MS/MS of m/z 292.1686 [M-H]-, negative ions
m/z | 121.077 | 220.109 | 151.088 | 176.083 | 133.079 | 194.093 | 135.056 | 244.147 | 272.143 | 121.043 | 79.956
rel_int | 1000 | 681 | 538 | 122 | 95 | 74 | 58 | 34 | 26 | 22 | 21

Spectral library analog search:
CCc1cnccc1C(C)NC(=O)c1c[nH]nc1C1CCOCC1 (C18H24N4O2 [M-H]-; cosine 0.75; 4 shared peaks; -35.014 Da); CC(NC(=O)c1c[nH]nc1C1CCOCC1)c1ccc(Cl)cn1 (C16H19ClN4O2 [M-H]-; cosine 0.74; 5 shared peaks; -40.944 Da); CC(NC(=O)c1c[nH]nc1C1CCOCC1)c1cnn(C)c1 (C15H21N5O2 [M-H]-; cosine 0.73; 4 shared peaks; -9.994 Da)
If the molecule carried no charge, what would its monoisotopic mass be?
293.1739
Possible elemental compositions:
C13H28NO4P (+1.0 ppm), C15H23F4N (-2.7 ppm), C15H23N3O3 (+6.6 ppm); 13 CHNOPSFCl formulas within 10 ppm
Molecular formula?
C15H23N3O3
Total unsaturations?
6
Functional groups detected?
amide, alcohol, pyrazole
Predicted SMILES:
CC=CCC(CO)NC(=O)c1c[nH]nc1C1CCOCC1
Proposed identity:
N-(1-hydroxyhex-4-en-2-yl)-3-(oxan-4-yl)-1H-pyrazole-4-carboxamide
MS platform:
Bruker timsTOF Pro 2
CE:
40 eV
Collision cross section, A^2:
187.9
